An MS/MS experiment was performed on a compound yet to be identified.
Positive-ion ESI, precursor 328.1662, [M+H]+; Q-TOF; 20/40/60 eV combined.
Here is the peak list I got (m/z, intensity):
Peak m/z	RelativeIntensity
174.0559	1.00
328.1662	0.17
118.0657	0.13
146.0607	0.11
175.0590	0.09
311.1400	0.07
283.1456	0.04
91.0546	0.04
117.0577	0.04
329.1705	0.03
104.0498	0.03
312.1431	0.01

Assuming [M+H]+, what neutral mass results? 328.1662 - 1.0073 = 327.1589 Da.
36 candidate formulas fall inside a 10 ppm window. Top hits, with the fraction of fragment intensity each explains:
C9H23FN7O3P +1.6 ppm, 72%
C18H21N3O3 +1.9 ppm, 92%
C13H22ClN7O +4.5 ppm, 89%
C12H22N7O2P +5.1 ppm, 89%
C11H18FN9O2 +6.6 ppm, 85%
Scoring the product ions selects C18H21N3O3 (mass error +1.9 ppm, RDBE 10).
Reading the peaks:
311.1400 C18H19N2O3+, loss of ammonia (H3N)
283.1456 C17H19N2O2+, loss of formamide (or NH3 + CO) (CH3NO)
174.0559 C10H8NO2+, loss of C8H14N2O
146.0607 C9H8NO+, loss of C9H14N2O2
118.0657 C8H8N+, loss of C10H14N2O3
117.0577 C8H7N+, loss of C10H15N2O3
91.0546 C7H7+, loss of C11H15N3O3; benzyl/tropylium
Which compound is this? rac-(3aR,6aR)-2-(2-oxo-1,2,3,4-tetrahydroquinoline-6-carbonyl)-octahydrocyclopenta[c]pyrrole-3a-carboxamide, C18H21N3O3, SMILES NC(=O)C12CCCC1CN(C(=O)c1ccc3c(c1)CCC(=O)N3)C2.
